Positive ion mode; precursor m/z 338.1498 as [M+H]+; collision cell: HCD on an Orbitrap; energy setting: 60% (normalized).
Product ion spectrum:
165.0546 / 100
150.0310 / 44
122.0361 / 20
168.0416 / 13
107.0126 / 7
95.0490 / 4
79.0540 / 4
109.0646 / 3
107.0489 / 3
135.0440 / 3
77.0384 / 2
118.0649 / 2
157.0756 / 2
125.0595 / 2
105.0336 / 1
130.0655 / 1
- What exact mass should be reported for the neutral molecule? 337.1426
- Elemental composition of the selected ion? C19H20N3O3+
- Which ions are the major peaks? 165.0546 C9H9O3+; 150.0310 C8H6O3+; 122.0361 C7H6O2+; 95.0490 C6H7O+; 79.0540 C6H7+
- The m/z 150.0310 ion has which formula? C8H6O3+
- To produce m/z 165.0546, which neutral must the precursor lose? C10H11N3
- Identify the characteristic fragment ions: 135.0440 = methylenedioxybenzyl or methoxybenzoyl, 77.0384 = phenyl
- Predicted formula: C19H19N3O3
- Number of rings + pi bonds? 12
- Which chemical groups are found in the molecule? amide; methoxy; benzene ring; pyrazole
- Structure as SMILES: COc1cccc(OC)c1C(=O)Nc1cnn(-c2ccccc2)c1C
